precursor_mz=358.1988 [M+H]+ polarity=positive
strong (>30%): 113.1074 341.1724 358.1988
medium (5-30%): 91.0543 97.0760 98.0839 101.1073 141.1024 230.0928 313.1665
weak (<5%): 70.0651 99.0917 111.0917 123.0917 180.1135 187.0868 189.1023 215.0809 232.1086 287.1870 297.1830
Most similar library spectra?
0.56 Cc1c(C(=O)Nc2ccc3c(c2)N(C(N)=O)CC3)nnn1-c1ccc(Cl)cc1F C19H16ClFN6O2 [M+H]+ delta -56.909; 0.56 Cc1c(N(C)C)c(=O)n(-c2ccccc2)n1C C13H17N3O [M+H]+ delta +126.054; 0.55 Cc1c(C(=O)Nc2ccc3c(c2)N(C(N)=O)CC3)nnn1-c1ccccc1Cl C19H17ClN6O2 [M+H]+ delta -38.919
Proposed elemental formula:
C17H23N7O2
Key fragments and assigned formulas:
341.1724 C17H21N6O2+; 141.1024 C7H13N2O+; 113.1074 C6H13N2+; 111.0917 C6H11N2+; 101.1073 C5H13N2+; 98.0839 C5H10N2+; 97.0760 C5H9N2+; 91.0543 C7H7+
SMILES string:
NC(=O)c1nnn(Cc2ccccc2)c1NC(=O)CN1CCN(C)CC1
MS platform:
Orbitrap ID-X
Energy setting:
NCE 20%
